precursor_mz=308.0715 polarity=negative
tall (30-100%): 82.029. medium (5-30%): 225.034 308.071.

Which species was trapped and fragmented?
[M-H]-
Neutral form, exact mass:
309.0783
Candidate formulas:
C13H21ClFNS2 (-0.1 ppm), C13H15N3O4S (+1.5 ppm), C8H18F3N3O2S2 (-1.5 ppm), C11H17F2N3OS2 (+2.2 ppm); 31 CHNOPSFCl formulas within 5 ppm
Molecular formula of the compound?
C13H15N3O4S
Identify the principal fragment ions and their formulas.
225.034 C9H9N2O3S-, 82.029 C4H4NO-
What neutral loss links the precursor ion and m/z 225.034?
C4H5NO
What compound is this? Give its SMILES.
Cc1cc(C(=O)NCCc2ccc(S(N)(=O)=O)cc2)no1
MS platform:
Orbitrap ID-X
Energy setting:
20% (normalized)
